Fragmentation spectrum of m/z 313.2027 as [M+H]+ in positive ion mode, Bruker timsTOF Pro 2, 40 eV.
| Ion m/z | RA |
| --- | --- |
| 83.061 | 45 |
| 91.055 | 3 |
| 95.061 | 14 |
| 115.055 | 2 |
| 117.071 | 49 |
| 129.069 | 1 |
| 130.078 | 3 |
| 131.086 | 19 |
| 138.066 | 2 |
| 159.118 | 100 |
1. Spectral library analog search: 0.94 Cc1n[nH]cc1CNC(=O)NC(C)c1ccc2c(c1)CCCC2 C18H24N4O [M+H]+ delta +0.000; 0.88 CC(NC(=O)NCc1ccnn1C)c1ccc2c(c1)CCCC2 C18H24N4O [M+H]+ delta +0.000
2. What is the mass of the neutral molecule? 312.1950
3. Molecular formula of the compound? C18H24N4O
4. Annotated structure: CC(NC(=O)NCc1cnn(C)c1)c1ccc2c(c1)CCCC2
5. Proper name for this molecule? 3-[(1-methyl-1H-pyrazol-4-yl)methyl]-1-[1-(5,6,7,8-tetrahydronaphthalen-2-yl)ethyl]urea
